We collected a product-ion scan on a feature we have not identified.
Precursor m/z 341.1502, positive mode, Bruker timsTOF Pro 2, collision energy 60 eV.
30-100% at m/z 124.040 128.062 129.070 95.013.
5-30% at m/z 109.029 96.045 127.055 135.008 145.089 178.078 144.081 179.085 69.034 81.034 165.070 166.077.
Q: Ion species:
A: [M+H]+
Q: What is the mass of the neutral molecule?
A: 340.1423
Q: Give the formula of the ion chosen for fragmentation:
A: C19H21N2O4+
Q: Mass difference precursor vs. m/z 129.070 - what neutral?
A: C9H12N2O4
Q: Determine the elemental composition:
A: C19H20N2O4
Q: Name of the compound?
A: 2-[3-({2,3-dihydrospiro[indene-1,2'-morpholin]-4'-yl}carbonyl)furan-2-yl]acetamide
Q: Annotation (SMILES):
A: NC(=O)Cc1occc1C(=O)N1CCOC2(CCc3ccccc32)C1
